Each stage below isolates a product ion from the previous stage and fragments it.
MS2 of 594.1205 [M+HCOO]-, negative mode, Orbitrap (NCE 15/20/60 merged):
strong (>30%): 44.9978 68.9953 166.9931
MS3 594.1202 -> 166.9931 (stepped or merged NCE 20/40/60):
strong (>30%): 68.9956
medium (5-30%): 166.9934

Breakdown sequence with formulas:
C25H22F6NO9- -(C22H21NO8)-> C3HF6O-
{"formula": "C24H21F6NO7", "class": "Organoheterocyclic compounds > Benzodioxoles", "smiles": "O=C(OC(C(F)(F)F)C(F)(F)F)N1CCC(C(O)(c2ccc3c(c2)OCO3)c2ccc3c(c2)OCO3)CC1", "name": "KML-29"}
